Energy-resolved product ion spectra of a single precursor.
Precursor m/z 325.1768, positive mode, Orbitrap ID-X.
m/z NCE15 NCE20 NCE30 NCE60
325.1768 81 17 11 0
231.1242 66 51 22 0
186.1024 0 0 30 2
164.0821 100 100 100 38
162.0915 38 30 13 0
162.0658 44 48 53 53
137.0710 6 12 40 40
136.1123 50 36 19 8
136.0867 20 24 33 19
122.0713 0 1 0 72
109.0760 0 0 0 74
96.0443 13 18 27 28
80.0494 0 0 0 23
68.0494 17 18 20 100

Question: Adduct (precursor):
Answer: [M+H]+
Question: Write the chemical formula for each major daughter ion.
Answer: 231.1242 C12H15N4O+, 162.0915 C10H12NO+, 162.0658 C8H8N3O+, 136.1123 C9H14N+, 96.0443 C5H6NO+, 80.0494 C5H6N+, 68.0494 C4H6N+
Question: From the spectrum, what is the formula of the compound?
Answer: C17H20N6O
Question: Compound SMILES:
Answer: Cc1c(C(=O)N2CC3C4C=CC(C4)C3C2)nnn1-c1cnn(C)c1
